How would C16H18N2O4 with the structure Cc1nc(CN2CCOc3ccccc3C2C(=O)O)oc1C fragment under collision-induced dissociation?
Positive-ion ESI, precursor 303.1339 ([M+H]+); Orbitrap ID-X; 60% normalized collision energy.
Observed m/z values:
42.0337,10 <C2H4N+>
43.0177,12 <C2H3O+>
56.0492,3 <C3H6N+>
58.0649,3 <C3H8N+>
68.0491,6 <C4H6N+>
69.0331,24
110.0597,100 <C6H8NO+>
148.0755,18 <C9H10NO+>
178.0864,6 <C10H12NO2+>
